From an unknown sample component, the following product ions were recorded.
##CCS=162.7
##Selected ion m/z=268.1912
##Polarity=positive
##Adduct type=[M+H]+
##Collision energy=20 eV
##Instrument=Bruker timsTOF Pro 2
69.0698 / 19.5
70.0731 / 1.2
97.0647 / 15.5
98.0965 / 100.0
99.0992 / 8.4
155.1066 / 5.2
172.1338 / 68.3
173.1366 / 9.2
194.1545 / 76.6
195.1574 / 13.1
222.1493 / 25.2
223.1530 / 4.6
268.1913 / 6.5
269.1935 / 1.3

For [M+H]+ the neutral molecule weighs 268.1912 - 1.0073 = 267.1839.
8 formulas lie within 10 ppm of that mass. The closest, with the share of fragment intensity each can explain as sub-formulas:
C15H25NO3 +1.8 ppm, 88%
C13H27F2NS +2.6 ppm, 37%
C9H26N5O2P +5.7 ppm, 83%
C8H22FN7O2 +7.6 ppm, 64%
Note: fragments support C15H25NO3 best. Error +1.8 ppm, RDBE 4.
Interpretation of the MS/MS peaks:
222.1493 C13H20NO2+, loss of ethanol (C2H6O)
194.1545 C12H20NO+, loss of C3H6O2
172.1338 C9H18NO2+, loss of C6H8O
155.1066 C9H15O2+, loss of C6H11NO
98.0965 C6H12N+, loss of C9H14O3
97.0647 C6H9O+, loss of C9H17NO2
69.0698 C5H9+, loss of C10H17NO3
ID: CCOC(=O)C1(NC(=O)C2CCCC2)CCCCC1  FORMULA: C15H25NO3
